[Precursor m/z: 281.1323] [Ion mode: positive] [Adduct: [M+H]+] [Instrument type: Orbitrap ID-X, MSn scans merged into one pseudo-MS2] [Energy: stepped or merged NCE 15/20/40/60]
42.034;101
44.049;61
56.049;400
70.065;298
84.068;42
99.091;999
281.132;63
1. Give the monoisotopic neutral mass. 280.1248
2. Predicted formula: C12H14F2N6
3. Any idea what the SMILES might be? Fc1ccc(-n2nnnc2CN2CCNCC2)cc1F
